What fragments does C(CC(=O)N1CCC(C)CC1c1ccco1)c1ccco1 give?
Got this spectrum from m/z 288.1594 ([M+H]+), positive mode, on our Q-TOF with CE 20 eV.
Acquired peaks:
288.160 245 C17H22NO3+
232.096 21 C13H14NO3+
220.133 268 C13H18NO2+
166.123 200 C10H16NO+
152.071 191 C8H10NO2+
149.097 999 C10H13O+
148.112 29 C10H14N+
140.071 133 C7H10NO2+
131.086 52 C10H11+
123.045 147 C7H7O2+
122.061 43 C7H8NO+
121.102 26 C9H13+
98.097 978 C6H12N+
81.033 159 C5H5O+
